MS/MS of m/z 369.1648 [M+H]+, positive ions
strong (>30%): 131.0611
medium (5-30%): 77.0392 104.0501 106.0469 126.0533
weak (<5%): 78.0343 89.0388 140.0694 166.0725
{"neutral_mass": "368.1572", "formula": "C16H19F3N6O", "fragments": "126.0533 C4H7F3N+; 106.0469 C4H6F2N+", "smiles": "O=C(Cc1ccc(-n2cnnn2)cc1)N1CCN(CC(F)(F)F)C(C)C1", "instrument": "Bruker timsTOF Pro 2", "collision_energy": "60 eV", "ccs": "191.7"}
